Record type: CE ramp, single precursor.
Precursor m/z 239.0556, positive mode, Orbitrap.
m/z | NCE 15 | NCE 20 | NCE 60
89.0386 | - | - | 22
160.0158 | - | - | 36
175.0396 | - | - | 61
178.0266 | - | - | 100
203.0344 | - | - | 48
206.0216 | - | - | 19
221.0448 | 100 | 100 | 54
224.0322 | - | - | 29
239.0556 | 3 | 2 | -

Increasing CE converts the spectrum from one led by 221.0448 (C11H9O5+) to one led by 178.0266 (C9H6O4+).
Question: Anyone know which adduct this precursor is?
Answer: [M+H]+
Question: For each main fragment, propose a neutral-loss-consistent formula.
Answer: 224.0322 C10H8O6+, 221.0448 C11H9O5+, 206.0216 C10H6O5+, 203.0344 C11H7O4+, 178.0266 C9H6O4+, 175.0396 C10H7O3+, 160.0158 C9H4O3+, 89.0386 C7H5+
Question: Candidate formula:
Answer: C11H10O6
Question: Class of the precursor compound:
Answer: Benzenoids > Benzene and substituted derivatives > Benzoic acids and derivatives
Question: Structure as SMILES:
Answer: O(C)c1cc2c(c(O)c1C(=O)O)C(=O)OCC2
